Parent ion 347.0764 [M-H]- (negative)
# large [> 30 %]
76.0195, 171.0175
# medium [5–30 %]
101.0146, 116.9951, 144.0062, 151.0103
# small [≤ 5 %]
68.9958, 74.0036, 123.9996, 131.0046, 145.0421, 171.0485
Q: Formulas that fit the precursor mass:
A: C16H11F3N4O2 (+0.8 ppm), C12H23Cl2FN2O2S (-1.3 ppm), C11H12N10O2S (-8.2 ppm), C14H19ClFN2O3P (+8.9 ppm), C10H18F2N2O7S (+9.8 ppm); 113 CHNOPSFCl formulas within 10 ppm
Q: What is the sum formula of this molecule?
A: C16H11F3N4O2
Q: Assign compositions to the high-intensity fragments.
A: 171.0175 C7H2F3N2-, 151.0103 C7HF2N2-, 144.0062 C6HF3N-, 101.0146 C6HN2-, 76.0195 C5H2N-
Q: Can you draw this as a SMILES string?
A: N#Cc1cc(C(=O)Nc2cnc3c(c2)COCC3)cnc1C(F)(F)F
Q: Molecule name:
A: 5-cyano-N-{5H,7H,8H-pyrano[4,3-b]pyridin-3-yl}-6-(trifluoromethyl)pyridine-3-carboxamide
Q: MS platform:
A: Bruker timsTOF Pro 2
Q: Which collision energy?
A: 60 eV
Q: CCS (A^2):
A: 177.6
